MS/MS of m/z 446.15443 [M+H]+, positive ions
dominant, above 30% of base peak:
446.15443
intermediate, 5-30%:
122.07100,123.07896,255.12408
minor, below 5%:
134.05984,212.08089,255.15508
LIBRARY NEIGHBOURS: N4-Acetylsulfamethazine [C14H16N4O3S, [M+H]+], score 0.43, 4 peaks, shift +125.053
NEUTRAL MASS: 445.1474
CANDIDATE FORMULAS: C20H18F3N7O2 (-0.6 ppm), C16H30Cl2FN5O2S (-2.2 ppm), C22H27ClF3NOS (+3.9 ppm), C14H23N9O6S (-4.6 ppm), C10H25ClF4N9O2P (-4.9 ppm); 115 CHNOPSFCl formulas within 5 ppm
FORMULA: C20H18F3N7O2
SMILES: CNCc1cc(Oc2ccc3c(ccn3C(=O)Nc3cc(C(F)(F)F)n(C)n3)c2)ncn1
NAME: Acrizanib
INSTRUMENT: Orbitrap ID-X
COLLISION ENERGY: NCE 20%
